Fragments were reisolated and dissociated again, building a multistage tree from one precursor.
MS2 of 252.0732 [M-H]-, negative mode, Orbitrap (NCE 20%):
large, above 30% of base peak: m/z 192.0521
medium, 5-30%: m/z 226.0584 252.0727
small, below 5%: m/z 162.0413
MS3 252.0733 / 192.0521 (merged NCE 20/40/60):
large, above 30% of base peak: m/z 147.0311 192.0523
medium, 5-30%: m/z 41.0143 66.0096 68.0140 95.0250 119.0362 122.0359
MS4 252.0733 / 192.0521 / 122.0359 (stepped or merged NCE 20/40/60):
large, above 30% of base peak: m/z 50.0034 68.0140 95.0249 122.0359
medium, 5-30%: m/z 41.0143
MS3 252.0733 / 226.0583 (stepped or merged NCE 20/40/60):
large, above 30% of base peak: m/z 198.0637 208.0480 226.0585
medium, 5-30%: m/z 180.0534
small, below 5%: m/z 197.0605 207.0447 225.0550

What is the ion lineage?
C9H10N5O4-, minus C2H4O2 gives C7H6N5O2-
C9H10N5O4-, minus C2H2 gives C7H8N5O4-
Identify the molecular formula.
C9H11N5O4
What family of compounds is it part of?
Pteridines and derivatives / Pterins and derivatives
Known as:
neopterin
Annotation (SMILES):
Nc1nc(=O)c2nc(C(O)C(O)CO)cnc2[nH]1
